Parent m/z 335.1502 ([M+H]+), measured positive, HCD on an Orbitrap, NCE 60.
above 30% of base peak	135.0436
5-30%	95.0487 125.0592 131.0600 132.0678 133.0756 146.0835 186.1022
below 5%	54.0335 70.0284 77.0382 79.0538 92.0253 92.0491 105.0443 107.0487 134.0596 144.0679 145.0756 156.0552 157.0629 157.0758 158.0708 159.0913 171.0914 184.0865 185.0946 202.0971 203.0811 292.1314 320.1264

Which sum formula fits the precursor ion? C19H19N4O2+
Write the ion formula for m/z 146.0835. C9H10N2+
What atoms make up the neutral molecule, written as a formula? C19H18N4O2
What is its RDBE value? 13
Substructure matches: methoxy, benzene ring, imidazole
Structure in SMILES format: COc1ccc(-c2nc(CCn3c(C)nc4ccccc43)no2)cc1
